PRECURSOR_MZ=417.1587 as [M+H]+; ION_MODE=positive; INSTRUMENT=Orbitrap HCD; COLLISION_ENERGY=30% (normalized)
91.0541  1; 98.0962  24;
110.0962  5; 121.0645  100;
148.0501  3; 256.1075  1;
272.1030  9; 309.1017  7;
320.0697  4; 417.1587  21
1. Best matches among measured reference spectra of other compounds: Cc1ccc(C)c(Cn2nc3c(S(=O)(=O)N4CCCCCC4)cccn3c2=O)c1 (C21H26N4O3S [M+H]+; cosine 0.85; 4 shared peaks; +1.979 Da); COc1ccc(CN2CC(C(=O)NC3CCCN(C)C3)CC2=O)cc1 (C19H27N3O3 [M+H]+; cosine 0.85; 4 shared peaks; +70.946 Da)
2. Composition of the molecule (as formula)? C20H24N4O4S
3. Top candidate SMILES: COc1cccc(Cn2nc3ccc(S(=O)(=O)N4CCC(C)CC4)cn3c2=O)c1
